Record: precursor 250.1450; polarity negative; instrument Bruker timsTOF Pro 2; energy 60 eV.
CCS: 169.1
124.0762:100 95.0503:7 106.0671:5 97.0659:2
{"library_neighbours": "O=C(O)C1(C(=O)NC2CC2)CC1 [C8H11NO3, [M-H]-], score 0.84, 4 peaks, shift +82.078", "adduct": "[M-H]-", "formula": "C14H21NO3", "smiles": "O=C(O)C(CNC(=O)C1CC2(CC2)C1)CC1CC1"}
